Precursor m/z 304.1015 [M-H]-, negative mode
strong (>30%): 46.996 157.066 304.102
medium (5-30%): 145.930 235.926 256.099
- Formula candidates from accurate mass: C16H19NO3S (+0.7 ppm), C14H21F2NS2 (+1.4 ppm), C16H17ClFN3 (-2.4 ppm); 19 CHNOPSFCl formulas within 5 ppm
- Formula: C16H19NO3S
- What's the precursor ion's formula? C16H18NO3S-
- Predicted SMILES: CSCCC(NCc1ccc(-c2ccccc2)o1)C(=O)O
- Instrument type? Orbitrap ID-X
- Energy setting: 20% (normalized)
